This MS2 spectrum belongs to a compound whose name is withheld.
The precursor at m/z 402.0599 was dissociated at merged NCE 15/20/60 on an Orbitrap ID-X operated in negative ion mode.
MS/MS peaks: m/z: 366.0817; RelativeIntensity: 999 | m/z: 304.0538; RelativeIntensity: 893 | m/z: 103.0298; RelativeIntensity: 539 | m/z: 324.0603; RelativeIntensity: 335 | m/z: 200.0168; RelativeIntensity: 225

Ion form [M+Cl]-; neutral M computed as 402.0599 - 34.9694 = 367.0905.
Formula: C18H14FN5OS, +0.5 ppm, RDBE 14 (one of 55 candidates at 5 ppm).
Here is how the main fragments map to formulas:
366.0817 C18H13FN5OS-, loss of hydrogen chloride (ClH)
324.0603 C17H11FN3OS-, loss of CH3ClN2
304.0538 C17H10N3OS-, loss of CH4ClFN2
200.0168 C11H6NOS-, loss of C7H8ClFN4
103.0298 C6H3N2-, loss of C12H11ClFN3OS
Annotation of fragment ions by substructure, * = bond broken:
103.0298 *c1ccc(C#N)cn1
Chemical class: Anilides
The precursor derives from Atabecestat (C18H14FN5OS), SMILES CC1(c2cc(NC(=O)c3ccc(C#N)cn3)ccc2F)C=CSC(N)=N1.
